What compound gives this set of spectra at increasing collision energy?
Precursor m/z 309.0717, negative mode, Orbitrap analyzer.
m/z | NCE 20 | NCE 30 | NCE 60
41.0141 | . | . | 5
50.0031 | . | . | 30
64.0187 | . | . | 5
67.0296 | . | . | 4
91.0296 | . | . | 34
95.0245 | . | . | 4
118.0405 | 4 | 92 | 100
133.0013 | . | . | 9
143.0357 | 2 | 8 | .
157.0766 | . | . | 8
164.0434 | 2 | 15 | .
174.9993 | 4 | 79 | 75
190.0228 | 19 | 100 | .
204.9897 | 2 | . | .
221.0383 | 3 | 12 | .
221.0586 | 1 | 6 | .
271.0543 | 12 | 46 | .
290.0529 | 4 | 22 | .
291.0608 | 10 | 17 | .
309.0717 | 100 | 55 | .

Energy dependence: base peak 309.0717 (C12H8F3N6O-) at low CE -> 118.0405 (C6H4N3-) at high CE.
Adduct: [M-H]-
Formula: C12H9F3N6O
Smiles: n1(C)cc(NC(=O)c2ccc3nncn3c2)c(C(F)(F)F)n1
